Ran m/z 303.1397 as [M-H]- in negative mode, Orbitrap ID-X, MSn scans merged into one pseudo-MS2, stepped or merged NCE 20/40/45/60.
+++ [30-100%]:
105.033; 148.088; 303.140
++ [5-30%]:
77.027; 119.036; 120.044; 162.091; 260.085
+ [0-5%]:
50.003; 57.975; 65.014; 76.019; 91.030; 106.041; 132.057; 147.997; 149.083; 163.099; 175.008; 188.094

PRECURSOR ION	C14H19N6S-
FRAGMENTS	260.085 C11H12N6S-
FORMULA	C14H20N6S
RDBE	8
SMILES	CC(C)Cc1cc(-c2nn3c(CC(C)C)nnc3s2)n[nH]1
